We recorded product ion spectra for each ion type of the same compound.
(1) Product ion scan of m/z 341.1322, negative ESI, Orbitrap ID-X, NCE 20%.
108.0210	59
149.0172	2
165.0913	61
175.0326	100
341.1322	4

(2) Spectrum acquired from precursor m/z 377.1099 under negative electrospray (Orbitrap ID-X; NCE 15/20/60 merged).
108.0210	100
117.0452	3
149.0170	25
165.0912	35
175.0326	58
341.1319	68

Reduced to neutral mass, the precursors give 342.1395 from 341.1322 as [M-H]-; 342.1405 from 377.1099 as [M+Cl]-.
1. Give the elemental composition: C19H22N2O2S
2. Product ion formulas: from the [M-H]- precursor, 175.0326 C9H7N2S-; 165.0913 C10H13O2-; 108.0210 C6H4O2-
3. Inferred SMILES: CCC(C)Oc1ccc(OCCSc2nc3ccccc3[nH]2)cc1
